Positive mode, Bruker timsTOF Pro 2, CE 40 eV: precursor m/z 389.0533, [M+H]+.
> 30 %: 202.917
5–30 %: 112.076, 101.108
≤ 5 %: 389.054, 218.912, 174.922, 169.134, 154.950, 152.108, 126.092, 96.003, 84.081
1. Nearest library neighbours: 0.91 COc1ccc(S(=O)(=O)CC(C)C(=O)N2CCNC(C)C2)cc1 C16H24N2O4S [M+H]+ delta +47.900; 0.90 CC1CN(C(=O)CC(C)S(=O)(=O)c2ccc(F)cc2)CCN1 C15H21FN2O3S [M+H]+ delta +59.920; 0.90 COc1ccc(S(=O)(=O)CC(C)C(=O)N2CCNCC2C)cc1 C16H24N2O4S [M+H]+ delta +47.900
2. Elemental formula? C15H21BrN2O3S
3. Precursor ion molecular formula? C15H22BrN2O3S+
4. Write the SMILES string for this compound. CC(CS(=O)(=O)c1ccc(Br)cc1)C(=O)N1CCNCC1C
